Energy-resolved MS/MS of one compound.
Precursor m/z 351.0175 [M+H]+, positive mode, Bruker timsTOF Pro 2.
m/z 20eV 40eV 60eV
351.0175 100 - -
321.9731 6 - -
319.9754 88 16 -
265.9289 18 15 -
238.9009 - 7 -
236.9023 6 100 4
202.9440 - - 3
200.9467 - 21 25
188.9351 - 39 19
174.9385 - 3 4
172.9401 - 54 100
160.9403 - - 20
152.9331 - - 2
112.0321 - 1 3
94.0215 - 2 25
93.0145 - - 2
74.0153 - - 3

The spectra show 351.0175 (C12H17BrFN2O2S+) as the strongest signal at low energy, with 172.9401 (C6H3BrF+) taking its place at high energy.
What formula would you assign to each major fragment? 319.9754 C11H12BrFNO2S+; 265.9289 C7H6BrFNO2S+; 236.9023 C6H3BrFO2S+; 172.9401 C6H3BrF+; 94.0215 C6H3F+
Which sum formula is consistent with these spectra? C12H16BrFN2O2S
SMILES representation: CNC1CCCN(S(=O)(=O)c2ccc(F)cc2Br)C1
